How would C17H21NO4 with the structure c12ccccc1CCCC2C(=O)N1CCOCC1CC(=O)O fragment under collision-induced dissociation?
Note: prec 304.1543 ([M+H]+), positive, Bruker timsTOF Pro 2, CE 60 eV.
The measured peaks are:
mz,intensity,formula
131.086,79,C10H11+
129.070,15,C10H9+
128.063,2,C10H8+
116.062,19,C9H8+
115.055,8,C9H7+
103.055,2,C8H7+
91.055,100,C7H7+
86.061,16,C4H8NO+
Ion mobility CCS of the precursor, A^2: 167.1
